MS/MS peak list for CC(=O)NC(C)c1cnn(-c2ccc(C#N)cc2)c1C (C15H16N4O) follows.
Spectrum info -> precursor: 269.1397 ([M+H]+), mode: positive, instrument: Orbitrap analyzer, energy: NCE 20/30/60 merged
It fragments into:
strong (>30%): 210.1025
medium (5-30%): 269.1399 168.0681 143.0601 130.0397 120.0441
weak (<5%): 194.0711 184.0869 183.0915 169.0759 142.0523 44.0494
